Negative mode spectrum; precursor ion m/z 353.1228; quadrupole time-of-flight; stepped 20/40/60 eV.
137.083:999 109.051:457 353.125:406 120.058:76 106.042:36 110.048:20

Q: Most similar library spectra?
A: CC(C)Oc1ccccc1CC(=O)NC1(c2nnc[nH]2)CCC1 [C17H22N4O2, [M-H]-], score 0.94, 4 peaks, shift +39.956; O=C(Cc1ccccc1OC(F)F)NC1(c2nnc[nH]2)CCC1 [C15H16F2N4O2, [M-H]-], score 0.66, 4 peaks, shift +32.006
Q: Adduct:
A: [M-H]-
Q: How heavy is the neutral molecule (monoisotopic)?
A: 354.1304
Q: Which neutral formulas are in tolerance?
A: C16H17F3N4O2 (-0.8 ppm), C12H23ClN4O6 (-1.5 ppm), C13H27ClN4OS2 (-4.0 ppm), C11H20F2N6O3S (+4.3 ppm), C15H27FO4S2 (-9.6 ppm); 86 CHNOPSFCl formulas within 10 ppm
Q: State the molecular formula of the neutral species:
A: C16H17F3N4O2
Q: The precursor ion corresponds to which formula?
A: C16H16F3N4O2-
Q: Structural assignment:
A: O=C(Cc1cccc(OCC(F)(F)F)c1)NC1(c2nnc[nH]2)CCC1
